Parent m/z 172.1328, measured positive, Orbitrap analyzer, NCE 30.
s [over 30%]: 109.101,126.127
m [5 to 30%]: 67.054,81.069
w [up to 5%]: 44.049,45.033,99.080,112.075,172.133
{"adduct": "[M+H]+", "neutral_losses": "CH2O2 (formic acid (or H2O + CO)) to 126.127", "formula": "C9H17NO2", "smiles": "C1CCCC(C(C)(N)C(=O)O)C1"}
